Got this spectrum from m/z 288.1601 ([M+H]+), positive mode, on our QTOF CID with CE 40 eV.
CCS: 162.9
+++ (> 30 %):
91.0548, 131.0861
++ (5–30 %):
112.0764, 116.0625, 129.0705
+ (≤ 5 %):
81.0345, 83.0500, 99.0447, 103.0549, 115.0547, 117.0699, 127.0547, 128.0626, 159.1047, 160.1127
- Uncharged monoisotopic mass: 287.1521
- Formula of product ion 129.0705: C10H9+
- Proposed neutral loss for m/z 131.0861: C7H11NO3
- Substructure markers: 91.0548 = benzyl/tropylium
- Assigned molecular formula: C17H21NO3
- Predicted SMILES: CN(CC1CCc2ccccc21)C(=O)C1(C(=O)O)CCC1
